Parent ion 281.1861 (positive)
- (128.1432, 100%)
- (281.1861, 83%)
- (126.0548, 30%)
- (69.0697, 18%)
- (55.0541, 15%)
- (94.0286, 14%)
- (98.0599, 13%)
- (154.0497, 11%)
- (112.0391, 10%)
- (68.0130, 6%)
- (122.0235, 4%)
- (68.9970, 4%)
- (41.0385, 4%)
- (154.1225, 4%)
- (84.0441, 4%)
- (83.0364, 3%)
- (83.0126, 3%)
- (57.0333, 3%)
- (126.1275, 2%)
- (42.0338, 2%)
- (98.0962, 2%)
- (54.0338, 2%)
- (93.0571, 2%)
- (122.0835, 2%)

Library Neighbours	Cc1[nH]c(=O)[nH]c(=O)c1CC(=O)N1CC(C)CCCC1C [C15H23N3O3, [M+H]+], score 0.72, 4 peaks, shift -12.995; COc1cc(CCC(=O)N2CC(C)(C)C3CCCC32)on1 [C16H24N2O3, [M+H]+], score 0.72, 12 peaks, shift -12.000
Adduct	[M+H]+
Neutral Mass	280.1787
Candidate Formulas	C15H24N2O3 (+0.5 ppm), C8H24N8OS (-2.0 ppm), C10H25ClN6O (+3.5 ppm), C9H25N6O2P (+4.2 ppm); 6 CHNOPSFCl formulas within 5 ppm
Formula	C15H24N2O3
Fragments	128.1432 C8H18N+; 126.0548 C6H8NO2+; 94.0286 C5H4NO+; 69.0697 C5H9+; 55.0541 C4H7+
Groups	amide; methoxy
Smiles	CCC1CCCN(C(=O)CCc2cc(OC)no2)CC1
Instrument	Orbitrap ID-X, MSn scans merged into one pseudo-MS2
Collision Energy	stepped or merged NCE 20/30/40/60
